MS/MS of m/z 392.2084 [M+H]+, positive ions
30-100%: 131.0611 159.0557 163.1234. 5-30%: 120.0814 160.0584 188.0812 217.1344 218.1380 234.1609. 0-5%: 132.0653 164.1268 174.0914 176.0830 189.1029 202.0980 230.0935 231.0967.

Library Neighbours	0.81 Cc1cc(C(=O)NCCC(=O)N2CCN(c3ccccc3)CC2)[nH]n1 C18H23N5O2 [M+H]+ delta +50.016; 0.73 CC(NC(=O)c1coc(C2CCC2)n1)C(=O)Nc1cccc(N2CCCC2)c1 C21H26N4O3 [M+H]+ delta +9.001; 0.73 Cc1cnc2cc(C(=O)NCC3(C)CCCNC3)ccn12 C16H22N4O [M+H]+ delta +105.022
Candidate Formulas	C22H25N5O2 (+0.8 ppm), C17H25F4N5O (+4.1 ppm), C11H31ClFN9OS (-8.6 ppm); 64 CHNOPSFCl formulas within 10 ppm
Formula	C22H25N5O2
Smiles	O=C(Cc1ccc2cn[nH]c2c1)NCCC(=O)N1CCN(c2ccccc2)CC1
Instrument	Bruker timsTOF Pro 2
Collision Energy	40 eV
Ccs	195.9
